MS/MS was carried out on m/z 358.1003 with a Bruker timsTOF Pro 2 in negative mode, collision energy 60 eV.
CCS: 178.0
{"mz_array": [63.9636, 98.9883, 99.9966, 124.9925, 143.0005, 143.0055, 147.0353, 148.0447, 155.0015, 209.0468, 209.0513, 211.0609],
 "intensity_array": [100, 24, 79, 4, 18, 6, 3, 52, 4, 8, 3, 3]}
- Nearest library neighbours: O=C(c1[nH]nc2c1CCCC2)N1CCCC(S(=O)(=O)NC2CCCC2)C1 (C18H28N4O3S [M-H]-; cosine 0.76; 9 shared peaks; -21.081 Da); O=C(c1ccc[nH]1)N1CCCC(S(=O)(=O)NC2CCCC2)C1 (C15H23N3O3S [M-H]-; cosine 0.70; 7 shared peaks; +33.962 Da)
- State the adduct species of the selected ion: [M-H]-
- Candidate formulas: C15H22ClN3O3S (+1.5 ppm), C13H21N5O3S2 (-2.8 ppm), C18H18ClF4N (+3.3 ppm), C15H22ClF4NS (-6.1 ppm), C18H15F6N (-9.2 ppm); 96 CHNOPSFCl formulas within 10 ppm
- what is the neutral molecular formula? C15H22ClN3O3S
- Interpreted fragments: 148.0447 C5H10NO2S-, 99.9966 C4H3ClN-, 63.9636 O2S-
- Groups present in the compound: amide, sulfonamide, piperidine, aryl chloride
- Connectivity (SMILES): O=C(c1cc(Cl)c[nH]1)N1CCCC(S(=O)(=O)NC2CCCC2)C1
